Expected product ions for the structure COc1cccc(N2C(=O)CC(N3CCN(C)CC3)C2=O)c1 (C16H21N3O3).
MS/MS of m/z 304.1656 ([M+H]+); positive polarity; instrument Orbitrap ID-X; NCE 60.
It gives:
44.0493   0.05 C2H6N+
58.0649   0.51 C3H8N+
70.0648   0.29 C4H8N+
84.0804   0.24 C5H10N+
98.0835   0.18 C5H10N2+
99.0913   0.06 C5H11N2+
101.1070   0.45 C5H13N2+
111.0913   0.07 C6H11N2+
122.0597   0.07 C7H8NO+
125.0593   0.05 C7H9O2+
127.1228   0.14 C7H15N2+
134.0599   0.03 C8H8NO+
135.0314   0.09 C7H5NO2+
150.0549   1.00 C8H8NO2+
153.1022   0.04 C8H13N2O+
158.0600   0.03 C10H8NO+
161.0470   0.04 C9H7NO2+
162.0550   0.22 C9H8NO2+
176.0708   0.18 C10H10NO2+
204.0661   0.14 C11H10NO3+
